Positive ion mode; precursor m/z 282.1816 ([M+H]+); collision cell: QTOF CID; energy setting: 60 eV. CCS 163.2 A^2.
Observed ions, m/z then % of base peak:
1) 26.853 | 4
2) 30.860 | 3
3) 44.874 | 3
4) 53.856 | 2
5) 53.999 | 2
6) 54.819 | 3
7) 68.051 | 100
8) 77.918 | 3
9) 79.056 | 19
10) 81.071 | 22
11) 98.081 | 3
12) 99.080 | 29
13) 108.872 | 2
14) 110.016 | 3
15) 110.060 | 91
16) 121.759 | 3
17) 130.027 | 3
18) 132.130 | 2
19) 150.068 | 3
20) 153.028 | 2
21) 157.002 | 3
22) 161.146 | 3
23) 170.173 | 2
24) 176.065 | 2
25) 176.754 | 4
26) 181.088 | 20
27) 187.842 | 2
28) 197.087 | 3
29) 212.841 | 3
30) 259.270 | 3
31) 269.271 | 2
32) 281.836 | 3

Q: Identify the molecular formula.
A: C14H23N3O3
Q: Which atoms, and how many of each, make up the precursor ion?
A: C14H24N3O3+
Q: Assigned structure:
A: Cc1noc(C)c1CN(C)C(=O)NC(C)C1CCCO1
